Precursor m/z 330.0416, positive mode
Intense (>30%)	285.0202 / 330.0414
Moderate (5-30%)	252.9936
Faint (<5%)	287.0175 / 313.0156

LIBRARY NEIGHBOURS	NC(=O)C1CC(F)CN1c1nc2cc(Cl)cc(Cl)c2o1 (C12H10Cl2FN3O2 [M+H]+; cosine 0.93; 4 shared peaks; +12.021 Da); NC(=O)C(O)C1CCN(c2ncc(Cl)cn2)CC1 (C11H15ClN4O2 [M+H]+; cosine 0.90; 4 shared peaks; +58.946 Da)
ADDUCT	[M+H]+
FORMULA	C13H13Cl2N3O3
SMILES	COC1CC(C(N)=O)N(c2nc3cc(Cl)cc(Cl)c3o2)C1
INSTRUMENT	Bruker timsTOF Pro 2
COLLISION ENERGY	20 eV
CCS	171.3
